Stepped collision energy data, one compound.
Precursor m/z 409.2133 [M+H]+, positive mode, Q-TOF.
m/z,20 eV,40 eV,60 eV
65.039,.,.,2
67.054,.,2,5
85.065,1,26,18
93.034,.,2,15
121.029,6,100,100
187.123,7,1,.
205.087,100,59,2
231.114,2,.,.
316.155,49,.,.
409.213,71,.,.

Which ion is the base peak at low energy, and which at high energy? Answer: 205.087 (C12H13O3+) and 121.029 (C7H5O2+), respectively.
FRAGMENTS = 316.155 C18H22NO4+, 205.087 C12H13O3+, 121.029 C7H5O2+, 93.034 C6H5O+, 85.065 C5H9O+
FORMULA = C24H28N2O4
SMILES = c1(C(=O)N2CCC(C(=O)Nc3ccccc3)CC2)ccc(OCC2CCCO2)cc1
